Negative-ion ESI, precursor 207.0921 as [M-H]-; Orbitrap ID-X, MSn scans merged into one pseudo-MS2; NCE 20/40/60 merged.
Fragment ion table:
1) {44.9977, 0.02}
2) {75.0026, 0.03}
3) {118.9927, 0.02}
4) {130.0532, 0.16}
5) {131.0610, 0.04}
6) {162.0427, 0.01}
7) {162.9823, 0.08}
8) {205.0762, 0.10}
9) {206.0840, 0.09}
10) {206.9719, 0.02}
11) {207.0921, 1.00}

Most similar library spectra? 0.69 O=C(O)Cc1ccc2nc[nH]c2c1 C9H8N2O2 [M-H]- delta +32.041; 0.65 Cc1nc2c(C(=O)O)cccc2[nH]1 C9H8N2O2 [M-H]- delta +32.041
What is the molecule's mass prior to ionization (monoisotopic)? 208.1000
Formulas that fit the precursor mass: C6H16N4O2S (-0.1 ppm), C14H12N2 (-3.2 ppm)
Which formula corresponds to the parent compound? C14H12N2
Which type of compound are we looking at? Organoheterocyclic compounds > Benzimidazoles
Which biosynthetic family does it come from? Alkaloids; Anthranilic acid alkaloids
Which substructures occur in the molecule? benzene ring, imidazole
SMILES: c1ccccc1Cc1nc2ccccc2[nH]1
Name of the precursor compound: Bendazol
